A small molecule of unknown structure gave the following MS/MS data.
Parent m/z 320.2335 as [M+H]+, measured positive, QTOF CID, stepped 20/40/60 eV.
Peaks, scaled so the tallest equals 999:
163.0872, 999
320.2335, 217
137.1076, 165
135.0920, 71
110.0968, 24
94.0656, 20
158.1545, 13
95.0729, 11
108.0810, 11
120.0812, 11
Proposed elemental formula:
C18H29N3O2
Tentative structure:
Cc1cc(C)c(NC(=O)NC(C)(CO)C2CCCCC2)c(C)n1
